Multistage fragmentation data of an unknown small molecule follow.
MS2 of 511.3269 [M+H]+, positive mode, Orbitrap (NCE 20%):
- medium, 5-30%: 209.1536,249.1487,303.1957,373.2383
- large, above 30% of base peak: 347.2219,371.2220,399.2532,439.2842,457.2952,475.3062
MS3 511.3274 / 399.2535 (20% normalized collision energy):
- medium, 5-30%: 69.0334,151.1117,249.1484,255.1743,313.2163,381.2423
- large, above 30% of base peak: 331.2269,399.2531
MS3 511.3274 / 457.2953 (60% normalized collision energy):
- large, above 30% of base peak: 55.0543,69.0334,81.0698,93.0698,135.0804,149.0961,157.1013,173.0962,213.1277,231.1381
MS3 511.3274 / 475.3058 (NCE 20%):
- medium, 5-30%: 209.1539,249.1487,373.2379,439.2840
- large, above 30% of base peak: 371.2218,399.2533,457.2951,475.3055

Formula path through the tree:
C28H47O8+, minus C3H12O4 gives C25H35O4+
C28H47O8+, minus H6O3 gives C28H41O5+
C28H47O8+, minus H4O2 gives C28H43O6+
1. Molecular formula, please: C28H46O8
2. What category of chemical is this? Lipids and lipid-like molecules > Steroids and steroid derivatives > Bile acids, alcohols and derivatives
3. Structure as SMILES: CC(CC(O)C(C)(O)C1CCC2(O)C3=CC(=O)C4CC(O)C(O)CC4(C)C3CCC12C)C(C)(O)CO
4. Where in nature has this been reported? Chenopodium quinoa
